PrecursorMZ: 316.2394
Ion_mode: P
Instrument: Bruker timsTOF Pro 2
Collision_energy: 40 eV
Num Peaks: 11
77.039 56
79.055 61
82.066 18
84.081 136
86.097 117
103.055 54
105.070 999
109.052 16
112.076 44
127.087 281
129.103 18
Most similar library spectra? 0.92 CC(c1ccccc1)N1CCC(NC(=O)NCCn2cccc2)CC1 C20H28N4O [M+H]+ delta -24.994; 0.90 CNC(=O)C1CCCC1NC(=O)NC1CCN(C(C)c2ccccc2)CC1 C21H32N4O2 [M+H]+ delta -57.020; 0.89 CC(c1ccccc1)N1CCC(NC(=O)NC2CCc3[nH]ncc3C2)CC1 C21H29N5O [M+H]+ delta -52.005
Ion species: [M+H]+
Assigned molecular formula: C19H29N3O
Which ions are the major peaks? 127.087 C6H11N2O+, 112.076 C6H10NO+, 105.070 C8H9+, 103.055 C8H7+, 86.097 C5H12N+, 84.081 C5H10N+, 79.055 C6H7+, 77.039 C6H5+
Are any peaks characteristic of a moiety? 84.081 = tetrahydropyridinium (piperidine type); 77.039 = phenyl
Molecular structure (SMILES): O=C(NC1CCN(C(C)c2ccccc2)CC1)N(C)CC(=C)C
